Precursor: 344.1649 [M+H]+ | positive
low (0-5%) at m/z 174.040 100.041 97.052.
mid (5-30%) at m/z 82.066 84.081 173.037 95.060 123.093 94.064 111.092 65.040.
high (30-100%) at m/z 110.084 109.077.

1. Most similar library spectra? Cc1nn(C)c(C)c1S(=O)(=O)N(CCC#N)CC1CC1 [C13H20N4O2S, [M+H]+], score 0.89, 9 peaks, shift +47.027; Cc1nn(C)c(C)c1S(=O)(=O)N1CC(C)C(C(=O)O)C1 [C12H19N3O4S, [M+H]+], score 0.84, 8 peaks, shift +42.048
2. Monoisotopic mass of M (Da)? 343.1566
3. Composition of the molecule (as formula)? C15H25N3O4S
4. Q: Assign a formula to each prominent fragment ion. 110.084 C6H10N2+, 109.077 C6H9N2+, 95.060 C5H7N2+, 84.081 C5H10N+, 82.066 C5H8N+
5. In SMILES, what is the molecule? Cc1nn(C)c(C)c1S(=O)(=O)N1CC(C)(C)OC2(CCOC2)C1
6. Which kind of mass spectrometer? Bruker timsTOF Pro 2
7. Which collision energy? 60 eV
8. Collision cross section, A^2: 177.9
